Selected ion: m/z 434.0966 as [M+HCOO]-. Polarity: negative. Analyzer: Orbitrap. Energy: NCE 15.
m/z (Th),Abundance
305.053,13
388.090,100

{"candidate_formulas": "C9H12F5N9O3 (+0.2 ppm), C24H17ClFNO (+0.3 ppm), C23H17FNO2P (+0.8 ppm), C19H14F3N3O3 (-0.8 ppm), C22H13F2N3O2 (+2.1 ppm); 74 CHNOPSFCl formulas within 5 ppm", "formula": "C19H14F3N3O3", "fragments": "388.090 C19H13F3N3O3-", "smiles": "Cc1cc(C(=O)Nc2cccc(C(=O)Nc3cccc(C(F)(F)F)c3)c2)on1"}
